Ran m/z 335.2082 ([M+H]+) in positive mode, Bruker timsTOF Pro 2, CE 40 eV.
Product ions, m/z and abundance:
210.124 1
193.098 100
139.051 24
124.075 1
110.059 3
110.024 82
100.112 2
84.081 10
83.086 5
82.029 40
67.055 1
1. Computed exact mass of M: 334.2005
2. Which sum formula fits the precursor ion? C17H27N4O3+
3. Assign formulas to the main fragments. 193.098 C10H13N2O2+, 110.024 C5H4NO2+, 82.029 C4H4NO+
4. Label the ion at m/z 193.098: C10H13N2O2+
5. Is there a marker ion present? 84.081 = tetrahydropyridinium (piperidine type)
6. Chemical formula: C17H26N4O3
7. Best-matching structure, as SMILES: Cc1cc(C(=O)N2CCC(NC(=O)NC3CCCCC3)CC2)on1
